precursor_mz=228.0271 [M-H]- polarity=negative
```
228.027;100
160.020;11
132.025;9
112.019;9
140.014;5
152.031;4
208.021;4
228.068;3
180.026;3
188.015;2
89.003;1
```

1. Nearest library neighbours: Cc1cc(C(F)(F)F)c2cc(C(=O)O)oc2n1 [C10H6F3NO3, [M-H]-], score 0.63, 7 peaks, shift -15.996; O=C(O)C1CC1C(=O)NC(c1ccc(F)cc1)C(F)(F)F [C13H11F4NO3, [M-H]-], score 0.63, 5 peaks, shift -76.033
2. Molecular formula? C10H6F3NO2
3. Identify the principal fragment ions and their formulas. 208.021 C10H4F2NO2-; 160.020 C9H3FNO-; 140.014 C9H2NO-; 112.019 C8H2N-
4. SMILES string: Nc1ccc2c(C(F)(F)F)cc(=O)oc2c1
5. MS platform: Orbitrap ID-X
6. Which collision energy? stepped or merged NCE 20/60
